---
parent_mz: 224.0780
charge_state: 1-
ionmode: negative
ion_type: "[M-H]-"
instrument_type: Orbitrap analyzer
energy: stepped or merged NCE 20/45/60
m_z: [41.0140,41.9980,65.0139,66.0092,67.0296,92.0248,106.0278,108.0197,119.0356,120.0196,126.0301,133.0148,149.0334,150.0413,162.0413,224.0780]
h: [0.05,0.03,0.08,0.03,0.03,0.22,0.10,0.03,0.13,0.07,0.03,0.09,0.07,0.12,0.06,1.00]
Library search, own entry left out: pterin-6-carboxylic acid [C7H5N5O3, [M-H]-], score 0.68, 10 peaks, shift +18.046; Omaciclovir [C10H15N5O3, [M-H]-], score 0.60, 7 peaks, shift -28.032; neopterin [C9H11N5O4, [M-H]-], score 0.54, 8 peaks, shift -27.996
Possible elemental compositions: C7H15NO7 (+1.9 ppm), C8H19NO2S2 (-2.0 ppm), C8H14ClF2N3 (+3.8 ppm), C8H11N5O3 (-4.1 ppm); 5 CHNOPSFCl formulas within 5 ppm
Suggest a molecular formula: C8H11N5O3
npclassifier: Alkaloids / Pseudoalkaloids / pteridine alkaloids
Structure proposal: Nc1nc(=O)c2ncn(COCCO)c2[nH]1
Identity: acyclovir
In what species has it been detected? Epicoccum nigrum
